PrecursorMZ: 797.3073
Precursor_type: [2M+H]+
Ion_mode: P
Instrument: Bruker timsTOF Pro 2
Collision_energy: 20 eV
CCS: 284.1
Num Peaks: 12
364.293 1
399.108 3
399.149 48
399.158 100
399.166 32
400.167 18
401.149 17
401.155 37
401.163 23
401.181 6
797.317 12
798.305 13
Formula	C21H23ClN4O2
